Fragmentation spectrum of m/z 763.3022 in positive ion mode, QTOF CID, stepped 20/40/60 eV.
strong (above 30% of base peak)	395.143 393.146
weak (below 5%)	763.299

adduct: [2M+Na]+
neutral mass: 370.1560
formula: C20H23ClN4O
